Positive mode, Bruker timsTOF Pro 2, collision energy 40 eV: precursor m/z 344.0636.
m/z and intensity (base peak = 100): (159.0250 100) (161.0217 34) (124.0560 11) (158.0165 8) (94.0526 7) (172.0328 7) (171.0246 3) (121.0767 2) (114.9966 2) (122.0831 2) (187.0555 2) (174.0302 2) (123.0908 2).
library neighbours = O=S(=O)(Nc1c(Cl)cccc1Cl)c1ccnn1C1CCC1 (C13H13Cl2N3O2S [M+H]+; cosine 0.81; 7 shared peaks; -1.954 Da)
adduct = [M+H]+
candidate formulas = C14H15ClFN3O2S (+1.7 ppm), C12H17ClF2NO4P (+3.3 ppm), C11H13ClF3N3O4 (+4.8 ppm); 102 CHNOPSFCl formulas within 10 ppm
formula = C14H15ClFN3O2S
fragments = 158.0165 C7H6ClFN+; 124.0560 C7H7FN+; 94.0526 C5H6N2+
rdbe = 8
smiles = Cc1cc(F)cc(Cl)c1NS(=O)(=O)c1ccnn1C1CCC1
